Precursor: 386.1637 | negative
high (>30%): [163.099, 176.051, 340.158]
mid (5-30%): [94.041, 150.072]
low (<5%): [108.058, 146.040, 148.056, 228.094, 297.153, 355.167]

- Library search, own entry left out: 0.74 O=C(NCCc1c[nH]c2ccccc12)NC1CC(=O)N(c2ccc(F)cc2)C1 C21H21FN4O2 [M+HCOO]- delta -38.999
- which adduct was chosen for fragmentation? [M+HCOO]-
- What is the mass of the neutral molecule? 341.1652
- Formula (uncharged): C18H20FN5O
- MS2 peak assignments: 340.158 C18H19FN5O-, 176.051 C10H7FNO-, 163.099 C8H11N4-, 150.072 C9H9FN-, 94.041 C4H4N3-
- functional_groups: urea; benzene ring; piperazine; aryl fluoride
- Canonical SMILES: O=C(NC1CC1c1ccc(F)cc1)N1CCN(c2cnccn2)CC1
- Name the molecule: N-[(1R,2S)-2-(4-fluorophenyl)cyclopropyl]-4-(pyrazin-2-yl)piperazine-1-carboxamide
- Instrument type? Bruker timsTOF Pro 2
- Which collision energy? 20/40/60 eV combined
- CCS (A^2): 198.9
